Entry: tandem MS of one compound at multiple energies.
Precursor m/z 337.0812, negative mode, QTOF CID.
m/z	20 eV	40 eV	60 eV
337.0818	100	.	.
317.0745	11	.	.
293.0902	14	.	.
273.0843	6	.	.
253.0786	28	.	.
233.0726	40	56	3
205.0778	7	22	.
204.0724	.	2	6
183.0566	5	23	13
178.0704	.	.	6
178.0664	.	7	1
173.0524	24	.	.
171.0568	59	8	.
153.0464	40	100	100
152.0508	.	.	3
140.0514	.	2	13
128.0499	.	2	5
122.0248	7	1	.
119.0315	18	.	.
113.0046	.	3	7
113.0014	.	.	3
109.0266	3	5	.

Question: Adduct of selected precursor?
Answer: [M-H]-
Question: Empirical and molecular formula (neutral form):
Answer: C16H13F3N2O3
Question: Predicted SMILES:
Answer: O=C(O)C1CN(C(=O)c2ccc3ccccc3n2)CC1C(F)(F)F
